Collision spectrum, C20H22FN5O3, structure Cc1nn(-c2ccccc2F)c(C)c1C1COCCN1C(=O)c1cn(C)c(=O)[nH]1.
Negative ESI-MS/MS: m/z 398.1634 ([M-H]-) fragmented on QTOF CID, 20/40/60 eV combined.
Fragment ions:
strong (>30%): 141.0307 97.0415 398.1640 [C20H21FN5O3-]
medium (5-30%): 231.0936 [C13H12FN2O-] 166.0621 [C7H8N3O2-] 160.0564 [C10H7FN-]
weak (<5%): 211.0846
Ion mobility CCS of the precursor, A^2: 197.8
